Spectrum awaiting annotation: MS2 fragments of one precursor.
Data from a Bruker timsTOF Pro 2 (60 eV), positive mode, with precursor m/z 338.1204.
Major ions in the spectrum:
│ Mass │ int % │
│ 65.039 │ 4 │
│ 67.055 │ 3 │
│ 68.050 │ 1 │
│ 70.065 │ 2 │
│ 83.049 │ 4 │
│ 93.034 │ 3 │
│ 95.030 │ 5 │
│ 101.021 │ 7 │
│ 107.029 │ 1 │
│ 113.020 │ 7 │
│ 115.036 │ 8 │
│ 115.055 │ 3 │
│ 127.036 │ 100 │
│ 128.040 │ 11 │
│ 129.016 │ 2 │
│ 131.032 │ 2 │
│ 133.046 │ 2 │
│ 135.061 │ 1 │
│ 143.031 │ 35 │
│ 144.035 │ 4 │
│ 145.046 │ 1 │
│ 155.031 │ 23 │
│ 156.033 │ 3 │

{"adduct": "[M+H]+", "formula": "C17H17F2NO4", "smiles": "O=C(O)C1(C(=O)N2CCC(Oc3cc(F)cc(F)c3)C2)CC=CC1", "name": "1-[3-(3,5-difluorophenoxy)pyrrolidine-1-carbonyl]cyclopent-3-ene-1-carboxylic acid"}
